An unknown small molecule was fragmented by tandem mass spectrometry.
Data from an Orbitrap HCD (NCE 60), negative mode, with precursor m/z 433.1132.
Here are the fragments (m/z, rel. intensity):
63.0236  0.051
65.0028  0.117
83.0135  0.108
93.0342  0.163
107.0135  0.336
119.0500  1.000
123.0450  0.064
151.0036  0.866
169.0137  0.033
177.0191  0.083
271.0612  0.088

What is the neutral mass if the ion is [M-H]-? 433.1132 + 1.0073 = 434.1205 Da.
Of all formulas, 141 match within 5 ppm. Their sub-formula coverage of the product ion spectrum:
C20H17F3N4O4 +0.7 ppm, 100%
C22H23FO6S +1.2 ppm, 100%
C21H22O10 -1.9 ppm, 100%
Result: C21H22O10 (-1.9 ppm, RDBE 11). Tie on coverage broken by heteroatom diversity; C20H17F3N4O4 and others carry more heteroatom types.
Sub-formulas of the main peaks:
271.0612 C15H11O5-, loss of an anhydrohexose (C6H10O5)
177.0191 C9H5O4-, loss of C12H16O6
151.0036 C7H3O4-, loss of C14H18O6
123.0450 C7H7O2-, loss of C14H14O8
119.0500 C8H7O-, loss of C13H14O9
107.0135 C6H3O2-, loss of C15H18O8
93.0342 C6H5O-, loss of C15H16O9
83.0135 C4H3O2-, loss of C17H18O8
65.0028 C4HO-, loss of C17H20O9
Assign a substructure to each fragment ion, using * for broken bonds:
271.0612 *Oc1cc(O)c2c(c1)OC(c1ccc(O)cc1)CC2=O
177.0191 *Oc1cc(O)c2c(c1)OC(*)CC2=O
123.0450 *OC(*)c1ccc(O)cc1
119.0500 *CC(*)c1ccc(O)cc1
Identified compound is Prunin; C21H22O10; c12c(O)cc(OC3OC(CO)C(O)C(O)C3O)cc1OC(c1ccc(O)cc1)CC2=O
A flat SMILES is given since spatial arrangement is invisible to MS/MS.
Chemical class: Flavonoid glycosides
